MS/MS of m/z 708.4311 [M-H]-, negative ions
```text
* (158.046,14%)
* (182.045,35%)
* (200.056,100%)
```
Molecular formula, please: C38H63NO11
Which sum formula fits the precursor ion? C38H62NO11-
Is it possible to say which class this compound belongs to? Prenol lipids / Triterpenoids
What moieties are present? carboxylic acid, ester, amide, alcohol, steroid-type tetracycle
Assigned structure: C(C(=O)OC1C(O)CC2(C)C3=C(CCC2C1(C)C)C1(C)CCC(C(CO)CCC(O)C(C)(C)O)C1(C)C(O)C3)C(C)(O)CC(=O)NCC(=O)O
Best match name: Fasciculic acid C
Source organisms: Hypholoma fasciculare
Instrument: Orbitrap ID-X
Energy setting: NCE 20
